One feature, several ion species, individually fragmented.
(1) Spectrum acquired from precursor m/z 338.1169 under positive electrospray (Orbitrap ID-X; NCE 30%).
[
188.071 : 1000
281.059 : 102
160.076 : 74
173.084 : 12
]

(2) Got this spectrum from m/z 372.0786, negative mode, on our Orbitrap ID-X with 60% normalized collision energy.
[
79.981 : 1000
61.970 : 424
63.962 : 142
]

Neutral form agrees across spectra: 337.1096 from 338.1169 as [M+H]+; 337.1092 from 372.0786 as [M+Cl]-.
Provide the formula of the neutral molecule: C15H19N3O4S
Fragment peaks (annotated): from the [M+H]+ precursor, 281.059 C12H13N2O4S+, 188.071 C11H10NO2+, 160.076 C10H10NO+
Best-matching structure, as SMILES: NS(=O)(=O)C1CCN(C(=O)c2ccc(C(=O)NC3CC3)cc2)C1
